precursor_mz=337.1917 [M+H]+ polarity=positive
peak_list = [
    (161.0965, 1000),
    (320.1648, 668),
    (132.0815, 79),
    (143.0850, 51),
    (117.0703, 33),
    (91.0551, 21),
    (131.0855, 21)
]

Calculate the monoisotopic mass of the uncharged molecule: 336.1838
Empirical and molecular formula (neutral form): C21H24N2O2
Neutral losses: H3N (ammonia) to 320.1648
SMILES: NC1c2ccccc2CC1NC(=O)C1(c2ccccc2)CCOCC1
Give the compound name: N-[(1R,2R)-1-amino-2,3-dihydro-1H-inden-2-yl]-4-phenyloxane-4-carboxamide
Instrument: Bruker timsTOF Pro 2
CE: 20 eV
Collision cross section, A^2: 187.2
